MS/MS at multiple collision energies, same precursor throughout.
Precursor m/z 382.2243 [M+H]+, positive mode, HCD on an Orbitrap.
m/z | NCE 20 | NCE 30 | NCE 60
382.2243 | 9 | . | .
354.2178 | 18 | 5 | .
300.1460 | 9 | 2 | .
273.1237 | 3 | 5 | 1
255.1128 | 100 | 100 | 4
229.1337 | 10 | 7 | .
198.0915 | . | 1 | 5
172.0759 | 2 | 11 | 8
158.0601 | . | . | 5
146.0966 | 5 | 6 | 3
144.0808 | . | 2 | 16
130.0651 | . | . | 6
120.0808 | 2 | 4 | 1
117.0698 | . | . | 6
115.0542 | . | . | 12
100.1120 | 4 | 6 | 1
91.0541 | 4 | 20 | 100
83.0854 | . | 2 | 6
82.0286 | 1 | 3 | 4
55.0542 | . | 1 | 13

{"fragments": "172.0759 C11H10NO+, 144.0808 C10H10N+, 115.0542 C9H7+, 91.0541 C7H7+, 55.0542 C4H7+", "formula": "C21H27N5O2", "smiles": "c1ccccc1CN1CC(Cn2cc(C(=O)NC3CCCCC3)nn2)CC1=O"}
